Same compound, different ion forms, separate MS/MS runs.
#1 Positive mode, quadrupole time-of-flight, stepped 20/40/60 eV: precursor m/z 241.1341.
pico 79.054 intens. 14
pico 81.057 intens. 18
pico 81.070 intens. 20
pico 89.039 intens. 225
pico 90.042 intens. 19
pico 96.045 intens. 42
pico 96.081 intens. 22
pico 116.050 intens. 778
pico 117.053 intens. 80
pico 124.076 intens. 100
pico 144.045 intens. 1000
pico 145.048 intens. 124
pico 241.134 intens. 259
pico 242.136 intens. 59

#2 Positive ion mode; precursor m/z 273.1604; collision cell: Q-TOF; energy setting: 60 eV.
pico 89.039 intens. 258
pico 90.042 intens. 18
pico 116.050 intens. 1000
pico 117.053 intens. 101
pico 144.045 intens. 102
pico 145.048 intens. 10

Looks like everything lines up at 272.1530 from 241.1341 as [M+H-CH3OH]+; 272.1531 from 273.1604 as [M+H]+ neutral.
- Chemical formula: C16H20N2O2
- Main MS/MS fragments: from the [M+H]+ precursor, 144.045 C9H6NO+, 116.050 C8H6N+
- Structure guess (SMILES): c1cc(C(=O)N2CCCC(C)(OC)C2)cc2cc[nH]c12
